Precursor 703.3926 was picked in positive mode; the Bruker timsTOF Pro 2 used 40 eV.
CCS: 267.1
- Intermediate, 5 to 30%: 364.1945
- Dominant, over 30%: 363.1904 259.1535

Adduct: [2M+Na]+
Neutral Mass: 340.2012
Formula: C18H24N6O
Precursor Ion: C36H48N12NaO2+
Groups: tertiary amine; nitrile; pyrrolidine
Smiles: CC(C)n1c(C2C(C3CC3)CCN2Cc2cc(C#N)c[nH]2)n[nH]c1=O
